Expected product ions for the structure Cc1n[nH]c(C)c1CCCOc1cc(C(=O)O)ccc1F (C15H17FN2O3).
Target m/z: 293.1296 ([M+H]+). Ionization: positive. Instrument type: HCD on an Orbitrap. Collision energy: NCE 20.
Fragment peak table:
Ion m/z|rel. int. [%]|ion
109.076|37|C6H9N2+
137.108|4|C8H13N2+
139.019|14|C7H4FO2+
275.120|100|C15H16FN2O2+
293.131|68|C15H18FN2O3+
